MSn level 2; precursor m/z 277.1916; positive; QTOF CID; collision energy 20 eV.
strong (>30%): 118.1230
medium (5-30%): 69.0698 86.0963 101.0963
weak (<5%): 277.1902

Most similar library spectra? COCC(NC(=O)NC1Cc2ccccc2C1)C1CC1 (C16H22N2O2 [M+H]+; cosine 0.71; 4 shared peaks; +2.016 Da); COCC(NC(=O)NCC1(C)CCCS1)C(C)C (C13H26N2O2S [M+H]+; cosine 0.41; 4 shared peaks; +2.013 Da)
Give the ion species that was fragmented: [M+H]+
Give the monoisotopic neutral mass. 276.1838
Deduce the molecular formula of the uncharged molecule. C16H24N2O2
Elemental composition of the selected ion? C16H25N2O2+
Annotate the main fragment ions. 118.1230 C6H16NO+, 86.0963 C5H12N+, 69.0698 C5H9+
What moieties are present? methoxy; urea; benzene ring
Assigned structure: COCC(NC(=O)NC1Cc2ccccc2C1)C(C)C
